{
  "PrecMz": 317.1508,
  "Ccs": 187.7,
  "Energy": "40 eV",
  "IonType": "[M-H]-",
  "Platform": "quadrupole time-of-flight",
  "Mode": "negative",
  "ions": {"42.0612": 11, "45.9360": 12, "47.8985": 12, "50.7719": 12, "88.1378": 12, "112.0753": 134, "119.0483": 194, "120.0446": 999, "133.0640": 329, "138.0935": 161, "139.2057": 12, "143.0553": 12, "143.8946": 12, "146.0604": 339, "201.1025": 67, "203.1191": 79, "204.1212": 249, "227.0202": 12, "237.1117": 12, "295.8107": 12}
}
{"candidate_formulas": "C8H24FN6O4P (0.0 ppm), C17H22N2O4 (+0.4 ppm), C14H26ClF3O2 (+2.3 ppm); 34 CHNOPSFCl formulas within 10 ppm", "formula": "C17H22N2O4", "groups": "carboxylic acid; amide; benzene ring", "smiles": "CC(C)C(=O)N1CCCN(C(=O)c2cccc(C(=O)O)c2)CC1"}
